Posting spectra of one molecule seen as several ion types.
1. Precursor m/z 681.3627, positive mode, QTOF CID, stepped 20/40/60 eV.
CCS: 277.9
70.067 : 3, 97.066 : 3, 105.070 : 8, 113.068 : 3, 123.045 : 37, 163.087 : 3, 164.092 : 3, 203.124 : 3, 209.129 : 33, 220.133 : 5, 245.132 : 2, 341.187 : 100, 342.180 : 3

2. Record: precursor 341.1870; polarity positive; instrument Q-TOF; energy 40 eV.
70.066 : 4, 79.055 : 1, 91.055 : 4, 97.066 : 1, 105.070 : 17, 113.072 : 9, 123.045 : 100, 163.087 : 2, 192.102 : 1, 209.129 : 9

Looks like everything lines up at 340.1777 from 681.3627 as [2M+H]+, 340.1797 from 341.1870 as [M+H]+ neutral.
Question: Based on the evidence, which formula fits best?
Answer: C20H24N2O3
Question: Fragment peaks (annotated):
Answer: from the [2M+H]+ precursor, 341.187 C20H25N2O3+; 209.129 C11H17N2O2+; 163.087 C9H11N2O+; 123.045 C7H7O2+; 105.070 C8H9+
Question: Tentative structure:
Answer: Cc1cc(C)c(C(=O)NC2CCN(C(=O)CCc3ccccc3)C2)o1
